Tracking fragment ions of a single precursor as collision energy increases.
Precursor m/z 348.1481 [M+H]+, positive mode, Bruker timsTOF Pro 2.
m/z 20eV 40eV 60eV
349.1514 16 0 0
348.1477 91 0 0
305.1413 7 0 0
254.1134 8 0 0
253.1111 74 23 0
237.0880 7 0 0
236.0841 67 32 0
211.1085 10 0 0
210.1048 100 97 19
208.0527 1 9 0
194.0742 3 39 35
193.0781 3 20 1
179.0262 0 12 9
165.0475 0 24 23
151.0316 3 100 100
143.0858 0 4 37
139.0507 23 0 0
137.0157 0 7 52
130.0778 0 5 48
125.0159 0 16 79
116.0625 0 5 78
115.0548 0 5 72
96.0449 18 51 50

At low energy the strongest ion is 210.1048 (C12H17ClN+), but at high energy 151.0316 (C9H8Cl+) outgrows it.
{"fragments": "253.1111 C13H18ClN2O+, 236.0841 C13H15ClNO+, 210.1048 C12H17ClN+, 194.0742 C11H13ClN+, 193.0781 C12H14Cl+, 165.0475 C10H10Cl+, 151.0316 C9H8Cl+, 143.0858 C11H11+", "formula": "C18H22ClN3O2", "smiles": "Cc1ocnc1CNC(=O)N1CCC(C)(c2ccc(Cl)cc2)CC1"}
